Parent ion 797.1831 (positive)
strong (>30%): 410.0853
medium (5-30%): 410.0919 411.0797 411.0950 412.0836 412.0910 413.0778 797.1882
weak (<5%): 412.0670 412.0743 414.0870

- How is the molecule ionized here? [2M+Na]+
- Elemental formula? C17H17ClF3N3O2
- Instrument: Bruker timsTOF Pro 2
- Energy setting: 20 eV
- CCS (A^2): 279.6
